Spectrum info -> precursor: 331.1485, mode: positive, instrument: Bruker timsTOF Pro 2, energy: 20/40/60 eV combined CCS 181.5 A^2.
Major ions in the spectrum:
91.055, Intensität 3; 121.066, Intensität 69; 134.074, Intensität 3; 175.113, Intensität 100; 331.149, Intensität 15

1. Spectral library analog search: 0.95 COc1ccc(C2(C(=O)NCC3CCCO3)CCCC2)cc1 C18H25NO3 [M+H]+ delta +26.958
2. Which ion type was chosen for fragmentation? [M+H]+
3. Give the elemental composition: C18H22N2O2S
4. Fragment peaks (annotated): 175.113 C12H15O+, 121.066 C8H9O+, 91.055 C7H7+
5. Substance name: 1-(4-methoxyphenyl)-N-[(4-methyl-1,3-thiazol-2-yl)methyl]cyclopentane-1-carboxamide
6. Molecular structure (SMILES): n1c(C)csc1CNC(=O)C1(c2ccc(OC)cc2)CCCC1
